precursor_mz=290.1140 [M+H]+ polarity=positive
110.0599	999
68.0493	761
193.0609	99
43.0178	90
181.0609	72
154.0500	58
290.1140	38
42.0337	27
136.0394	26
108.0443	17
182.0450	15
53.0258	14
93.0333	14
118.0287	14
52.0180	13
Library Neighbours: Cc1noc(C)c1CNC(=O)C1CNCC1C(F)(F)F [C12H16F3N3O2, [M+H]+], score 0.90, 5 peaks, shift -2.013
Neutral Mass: 289.1063
Formula: C14H15N3O4
Fragments: 193.0609 C9H9N2O3+, 181.0609 C8H9N2O3+, 110.0599 C6H8NO+, 68.0493 C4H6N+, 43.0178 C2H3O+
Smiles: Cc1nc(C(=O)NCc2c(C)noc2C)ccc1C(=O)O
Instrument: Orbitrap ID-X
Collision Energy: stepped or merged NCE 15/20/60
